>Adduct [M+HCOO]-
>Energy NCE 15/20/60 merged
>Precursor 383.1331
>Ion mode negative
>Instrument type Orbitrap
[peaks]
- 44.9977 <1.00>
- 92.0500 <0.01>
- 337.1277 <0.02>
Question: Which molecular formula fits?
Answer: C16H17F3N4O
Question: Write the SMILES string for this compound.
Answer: C1(Nc2ccccc2)CCN(C(=O)Cn2ccc(C(F)(F)F)n2)C1
